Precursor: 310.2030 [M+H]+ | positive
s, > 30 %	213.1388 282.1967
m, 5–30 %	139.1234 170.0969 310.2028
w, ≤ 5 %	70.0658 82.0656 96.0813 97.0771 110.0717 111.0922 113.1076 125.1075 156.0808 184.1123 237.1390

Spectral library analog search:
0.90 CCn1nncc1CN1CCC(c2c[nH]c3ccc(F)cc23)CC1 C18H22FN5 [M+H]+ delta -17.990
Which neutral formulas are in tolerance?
C18H23N5 (+1.2 ppm), C14H28FNO5 (+1.9 ppm), C14H29ClFN3O (-8.4 ppm); 16 CHNOPSFCl formulas within 10 ppm
Neutral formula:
C18H23N5
Elemental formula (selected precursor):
C18H24N5+
Detected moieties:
tertiary amine, benzene ring, indole, piperidine
Structural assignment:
C1CN(Cc2cnnn2CC)CCC1c1c[nH]c2ccccc12
Which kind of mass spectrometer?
Bruker timsTOF Pro 2
CE:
20 eV
CCS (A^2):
181.6
